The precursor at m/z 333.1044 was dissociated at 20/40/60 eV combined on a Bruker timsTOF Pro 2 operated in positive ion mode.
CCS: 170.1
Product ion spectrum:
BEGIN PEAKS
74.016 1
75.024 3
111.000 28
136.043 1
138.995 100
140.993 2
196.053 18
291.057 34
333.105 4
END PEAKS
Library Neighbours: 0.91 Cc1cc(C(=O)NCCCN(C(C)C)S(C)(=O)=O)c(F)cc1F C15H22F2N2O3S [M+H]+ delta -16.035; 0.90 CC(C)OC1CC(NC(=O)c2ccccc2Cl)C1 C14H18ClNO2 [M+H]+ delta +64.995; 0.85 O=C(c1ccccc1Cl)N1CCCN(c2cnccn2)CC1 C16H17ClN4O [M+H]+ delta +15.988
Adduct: [M+H]+
Formula: C14H21ClN2O3S
Smiles: CC(C)N(CCCNC(=O)c1ccccc1Cl)S(C)(=O)=O
